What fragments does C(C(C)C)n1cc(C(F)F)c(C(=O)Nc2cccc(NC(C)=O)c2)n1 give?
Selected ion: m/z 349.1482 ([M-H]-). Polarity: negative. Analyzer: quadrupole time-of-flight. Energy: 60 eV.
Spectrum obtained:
107.061 (10) C6H7N2-, 117.045 (100) C7H5N2-, 118.053 (55) C7H6N2-, 131.062 (5) C8H7N2-, 133.041 (69) C7H5N2O-, 133.077 (55) C8H9N2-, 149.070 (2) C8H9N2O-, 153.083 (4) C8H10FN2-, 159.019 (3) C8H3N2O2-, 175.052 (12) C9H7N2O2-
